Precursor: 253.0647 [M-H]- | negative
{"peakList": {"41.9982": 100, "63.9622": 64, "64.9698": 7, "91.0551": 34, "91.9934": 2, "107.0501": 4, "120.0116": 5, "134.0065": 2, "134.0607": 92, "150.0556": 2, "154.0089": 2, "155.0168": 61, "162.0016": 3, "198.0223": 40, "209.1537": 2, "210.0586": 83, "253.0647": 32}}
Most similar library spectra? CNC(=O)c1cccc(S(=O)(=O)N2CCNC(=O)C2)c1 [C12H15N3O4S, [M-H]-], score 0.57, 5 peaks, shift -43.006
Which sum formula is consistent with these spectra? C11H14N2O3S
Are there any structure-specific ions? 41.9982 = cyanate
Structural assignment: Cc1ccc(S(=O)(=O)NC2CC2)cc1C(N)=O
MS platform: Orbitrap ID-X, MSn scans merged into one pseudo-MS2
Which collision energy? stepped or merged NCE 20/30/40/60
